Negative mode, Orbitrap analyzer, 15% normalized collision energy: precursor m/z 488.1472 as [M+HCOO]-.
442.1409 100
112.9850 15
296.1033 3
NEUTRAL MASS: 443.1481
CANDIDATE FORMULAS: C14H24ClF2N7O5 (-1.2 ppm), C25H21N3O5 (+2.0 ppm), C17H31ClNO8P (+3.2 ppm); 110 CHNOPSFCl formulas within 5 ppm
FORMULA: C25H21N3O5
SMILES: CC1Oc2ccc(NC(=O)c3cccc(NC(=O)C4Cc5ccccc5O4)c3)cc2NC1=O
